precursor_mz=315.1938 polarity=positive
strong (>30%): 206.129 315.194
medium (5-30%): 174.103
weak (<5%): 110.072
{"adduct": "[M+H]+", "neutral_mass": "314.1855", "candidate_formulas": "C16H22N6O (+3.2 ppm), C18H28F2S (-4.6 ppm), C11H28FN4O3P (-5.7 ppm), C12H28ClFN4O2 (-6.2 ppm); 22 CHNOPSFCl formulas within 10 ppm", "formula": "C16H22N6O", "fragments": "206.129 C11H16N3O+; 174.103 C10H12N3+; 110.072 C5H8N3+", "rdbe": "9", "groups": "methoxy; pyrrolidine; pyrimidine", "smiles": "COC1CC(c2nnc3n2CCC3)N(c2ncc(C)c(C)n2)C1", "name": "2-[(2S,4R)-4-methoxy-2-{5H,6H,7H-pyrrolo[2,1-c][1,2,4]triazol-3-yl}pyrrolidin-1-yl]-4,5-dimethylpyrimidine", "instrument": "Bruker timsTOF Pro 2", "collision_energy": "20 eV", "ccs": "176.3"}
